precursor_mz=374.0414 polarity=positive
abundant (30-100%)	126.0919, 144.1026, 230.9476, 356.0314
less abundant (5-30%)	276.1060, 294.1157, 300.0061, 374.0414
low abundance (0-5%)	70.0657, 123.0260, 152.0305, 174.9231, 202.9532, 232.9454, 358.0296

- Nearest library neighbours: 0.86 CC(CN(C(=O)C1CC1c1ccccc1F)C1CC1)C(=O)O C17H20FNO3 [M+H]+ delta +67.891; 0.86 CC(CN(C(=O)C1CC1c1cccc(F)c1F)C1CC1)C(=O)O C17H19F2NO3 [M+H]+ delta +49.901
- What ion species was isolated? [M+H]+
- Chemical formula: C15H20BrNO3S
- Annotate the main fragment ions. 356.0314 C15H19BrNO2S+; 300.0061 C12H15BrNOS+; 294.1157 C15H20NO3S+; 276.1060 C15H18NO2S+; 230.9476 C8H8BrOS+; 144.1026 C7H14NO2+; 126.0919 C7H12NO+; 70.0657 C4H8N+
- Unsaturation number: 6
- SMILES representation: CC(CN(C(=O)CCCc1ccc(Br)s1)C1CC1)C(=O)O
- MS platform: Bruker timsTOF Pro 2
- CE: 20 eV
- Collision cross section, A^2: 169.7
